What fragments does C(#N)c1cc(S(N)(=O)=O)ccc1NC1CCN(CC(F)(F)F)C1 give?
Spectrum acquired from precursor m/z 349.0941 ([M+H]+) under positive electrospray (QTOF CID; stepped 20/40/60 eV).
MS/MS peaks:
strong (>30%): 110.022 152.069 349.095
medium (5-30%): 83.011 112.037
weak (<5%): 92.031 132.068 150.053
Collision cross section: 176.4
